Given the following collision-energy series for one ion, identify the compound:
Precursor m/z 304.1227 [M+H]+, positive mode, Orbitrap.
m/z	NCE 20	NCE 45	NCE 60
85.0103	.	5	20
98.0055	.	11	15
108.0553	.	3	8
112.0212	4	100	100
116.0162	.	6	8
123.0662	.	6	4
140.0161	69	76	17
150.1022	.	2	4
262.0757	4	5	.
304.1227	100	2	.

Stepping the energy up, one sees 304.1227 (C14H18N5OS+) lose its lead to 112.0212 (C5H6NS+).
What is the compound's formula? C14H17N5OS
Suggested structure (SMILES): CC(C)c1nn(C)cc1-c1noc(CCc2cscn2)n1
